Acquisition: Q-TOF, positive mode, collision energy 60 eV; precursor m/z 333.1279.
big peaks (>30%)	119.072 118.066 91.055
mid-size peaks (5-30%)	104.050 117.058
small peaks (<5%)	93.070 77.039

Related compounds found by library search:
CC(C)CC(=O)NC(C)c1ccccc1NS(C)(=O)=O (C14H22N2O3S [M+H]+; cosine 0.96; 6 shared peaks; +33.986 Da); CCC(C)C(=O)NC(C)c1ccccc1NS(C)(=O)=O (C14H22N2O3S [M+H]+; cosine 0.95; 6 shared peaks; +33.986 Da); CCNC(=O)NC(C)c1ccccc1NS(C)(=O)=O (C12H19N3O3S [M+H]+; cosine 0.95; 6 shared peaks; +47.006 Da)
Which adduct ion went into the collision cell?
[M+H]+
Anyone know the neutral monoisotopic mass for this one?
332.1195
What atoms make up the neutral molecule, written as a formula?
C17H20N2O3S
m/z 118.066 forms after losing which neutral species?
C9H13NO3S
Predicted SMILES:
Cc1cccc(C(=O)NC(C)c2ccccc2NS(C)(=O)=O)c1
Putative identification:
N-[1-(2-methanesulfonamidophenyl)ethyl]-3-methylbenzamide
